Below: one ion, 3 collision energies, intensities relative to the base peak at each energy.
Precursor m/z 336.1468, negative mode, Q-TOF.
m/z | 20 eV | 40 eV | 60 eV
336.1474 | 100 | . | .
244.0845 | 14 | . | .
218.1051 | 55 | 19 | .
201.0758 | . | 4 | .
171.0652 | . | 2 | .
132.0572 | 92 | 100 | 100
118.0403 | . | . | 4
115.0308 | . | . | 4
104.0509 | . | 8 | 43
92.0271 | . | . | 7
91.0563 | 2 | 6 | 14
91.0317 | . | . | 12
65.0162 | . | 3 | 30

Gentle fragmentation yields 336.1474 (C18H18N5O2-) as the main ion, while stronger fragmentation makes 132.0572 (C7H6N3-) the main ion.
Precursor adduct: [M-H]-. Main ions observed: 244.0845 C11H10N5O2-; 218.1051 C10H12N5O-; 132.0572 C7H6N3-; 104.0509 C7H6N-; 91.0563 C7H7-; 65.0162 C3HN2-. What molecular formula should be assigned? C18H19N5O2. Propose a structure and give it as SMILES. Cc1ccn2ncc(C(=O)NCCNC(=O)Cc3ccccc3)c2n1.
